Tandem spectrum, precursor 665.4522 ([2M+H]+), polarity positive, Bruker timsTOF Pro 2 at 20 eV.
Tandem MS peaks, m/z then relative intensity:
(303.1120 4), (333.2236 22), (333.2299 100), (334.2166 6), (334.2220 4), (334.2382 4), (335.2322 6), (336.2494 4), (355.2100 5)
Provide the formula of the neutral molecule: C18H28N4O2. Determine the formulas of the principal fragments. 333.2299 C18H29N4O2+.
